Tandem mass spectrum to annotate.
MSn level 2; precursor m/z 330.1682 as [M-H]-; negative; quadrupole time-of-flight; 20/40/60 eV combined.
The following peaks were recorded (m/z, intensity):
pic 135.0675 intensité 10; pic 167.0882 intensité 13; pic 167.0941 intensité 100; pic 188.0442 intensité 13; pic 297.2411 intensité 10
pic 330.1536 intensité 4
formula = C15H21N7O2
smiles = COC1CN(C(=O)Nc2ccnc(N(C)C)c2)CC1c1c[nH]nn1
